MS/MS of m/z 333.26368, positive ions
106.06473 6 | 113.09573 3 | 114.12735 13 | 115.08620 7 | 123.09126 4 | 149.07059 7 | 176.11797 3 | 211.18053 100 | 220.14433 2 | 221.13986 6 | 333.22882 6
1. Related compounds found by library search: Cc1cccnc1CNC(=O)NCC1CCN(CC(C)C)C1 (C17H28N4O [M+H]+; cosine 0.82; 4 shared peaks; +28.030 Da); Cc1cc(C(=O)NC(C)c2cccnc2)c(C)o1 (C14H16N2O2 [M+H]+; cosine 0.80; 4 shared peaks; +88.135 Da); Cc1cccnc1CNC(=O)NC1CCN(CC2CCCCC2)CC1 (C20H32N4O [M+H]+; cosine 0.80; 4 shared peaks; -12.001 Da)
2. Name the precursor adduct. [M+H]+
3. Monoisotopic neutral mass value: 332.2576
4. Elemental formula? C19H32N4O
5. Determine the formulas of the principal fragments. 211.18053 C12H23N2O+, 115.08620 C5H11N2O+, 114.12735 C7H16N+
6. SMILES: C1(C)CC(C)CN(C(C)(C)CNC(=O)NCCc2ccccn2)C1
7. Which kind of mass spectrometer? Orbitrap ID-X
8. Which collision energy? NCE 30
